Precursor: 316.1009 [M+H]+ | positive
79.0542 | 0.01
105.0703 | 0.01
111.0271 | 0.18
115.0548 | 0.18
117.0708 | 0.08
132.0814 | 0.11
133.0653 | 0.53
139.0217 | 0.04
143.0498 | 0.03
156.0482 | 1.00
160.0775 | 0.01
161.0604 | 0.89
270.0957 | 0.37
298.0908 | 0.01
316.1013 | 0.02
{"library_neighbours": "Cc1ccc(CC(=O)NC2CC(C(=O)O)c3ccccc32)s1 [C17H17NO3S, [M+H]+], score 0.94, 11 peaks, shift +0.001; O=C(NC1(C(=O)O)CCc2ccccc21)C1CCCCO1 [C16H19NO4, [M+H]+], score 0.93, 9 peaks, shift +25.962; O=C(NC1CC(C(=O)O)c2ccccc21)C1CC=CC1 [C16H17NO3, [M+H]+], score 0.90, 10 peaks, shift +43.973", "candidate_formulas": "C12H12F3N5O2 (-2.2 ppm), C17H17NO3S (+2.3 ppm), C11H20Cl2FN3O2 (+6.2 ppm), C12H21ClF2NO2P (-9.6 ppm); 50 CHNOPSFCl formulas within 10 ppm", "formula": "C17H17NO3S", "fragments": "270.0957 C16H16NOS+, 161.0604 C10H9O2+, 156.0482 C7H10NOS+, 133.0653 C9H9O+, 132.0814 C9H10N+, 117.0708 C9H9+, 115.0548 C9H7+, 111.0271 C6H7S+", "groups": "carboxylic acid, amide, benzene ring, thiophene", "name": "3-[2-(thiophen-2-yl)propanamido]-2,3-dihydro-1H-indene-1-carboxylic acid", "smiles": "CC(C(=O)NC1CC(C(=O)O)c2ccccc21)c1cccs1", "instrument": "Bruker timsTOF Pro 2", "collision_energy": "20 eV", "ccs": "169.6"}
